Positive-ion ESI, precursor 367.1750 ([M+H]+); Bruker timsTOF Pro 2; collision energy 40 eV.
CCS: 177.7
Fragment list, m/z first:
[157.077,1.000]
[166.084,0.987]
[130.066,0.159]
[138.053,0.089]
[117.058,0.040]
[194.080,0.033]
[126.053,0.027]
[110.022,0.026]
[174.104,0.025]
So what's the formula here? C18H21F3N4O. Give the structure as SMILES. O=C(NCc1ccccc1-n1cccn1)C1CCCN(CC(F)(F)F)C1. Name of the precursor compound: N-{[2-(1H-pyrazol-1-yl)phenyl]methyl}-1-(2,2,2-trifluoroethyl)piperidine-3-carboxamide.
